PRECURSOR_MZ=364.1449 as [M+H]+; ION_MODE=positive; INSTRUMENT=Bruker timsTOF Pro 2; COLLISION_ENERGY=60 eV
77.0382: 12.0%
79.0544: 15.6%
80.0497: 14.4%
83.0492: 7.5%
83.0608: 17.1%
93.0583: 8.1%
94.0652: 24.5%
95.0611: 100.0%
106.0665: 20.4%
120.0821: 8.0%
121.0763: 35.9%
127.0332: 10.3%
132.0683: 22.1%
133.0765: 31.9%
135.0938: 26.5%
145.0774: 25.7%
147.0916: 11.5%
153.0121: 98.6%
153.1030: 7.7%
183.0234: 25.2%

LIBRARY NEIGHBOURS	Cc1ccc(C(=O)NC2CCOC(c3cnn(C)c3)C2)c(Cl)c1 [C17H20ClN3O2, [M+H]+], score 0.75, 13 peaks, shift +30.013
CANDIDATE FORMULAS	C9H27ClN7O2PS (+0.9 ppm), C16H18F5N3O (+1.7 ppm), C17H27Cl2NO3 (+2.3 ppm), C16H21N5O3S (+3.1 ppm); 85 CHNOPSFCl formulas within 10 ppm
FORMULA	C16H21N5O3S
FRAGMENTS	153.0121 C6H5N2OS+, 145.0774 C9H9N2+, 133.0765 C8H9N2+, 132.0683 C8H8N2+, 121.0763 C7H9N2+, 106.0665 C7H8N+, 95.0611 C5H7N2+, 94.0652 C6H8N+
SMILES	C1C(c2cnn(C)c2)C(CO)CN1C(=O)Nc1nc2c(s1)COCC2
